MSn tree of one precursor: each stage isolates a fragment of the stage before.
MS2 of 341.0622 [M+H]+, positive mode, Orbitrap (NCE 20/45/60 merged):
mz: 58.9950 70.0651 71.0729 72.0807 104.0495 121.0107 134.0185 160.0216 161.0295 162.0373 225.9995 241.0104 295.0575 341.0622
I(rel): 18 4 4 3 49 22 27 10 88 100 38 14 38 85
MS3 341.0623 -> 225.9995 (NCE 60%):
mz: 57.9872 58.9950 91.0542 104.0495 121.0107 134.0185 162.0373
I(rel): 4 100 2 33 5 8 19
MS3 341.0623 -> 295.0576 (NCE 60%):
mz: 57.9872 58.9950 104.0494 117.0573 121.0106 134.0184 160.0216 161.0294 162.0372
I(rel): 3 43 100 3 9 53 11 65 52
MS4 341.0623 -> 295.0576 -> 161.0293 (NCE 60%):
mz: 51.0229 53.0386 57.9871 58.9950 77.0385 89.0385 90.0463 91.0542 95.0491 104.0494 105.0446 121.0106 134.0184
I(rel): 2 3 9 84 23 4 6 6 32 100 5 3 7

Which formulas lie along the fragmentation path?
C14H17N2O4S2+ -(C5H9NO2)-> C9H8NO2S2+
C14H17N2O4S2+ -(CH2O2)-> C13H15N2O2S2+ -(C4H8NO2S)-> C9H7NS+
formula: C14H16N2O4S2
smiles: CC(C)C(NS(=O)(=O)c1cnc(-c2ccccc2)s1)C(=O)O
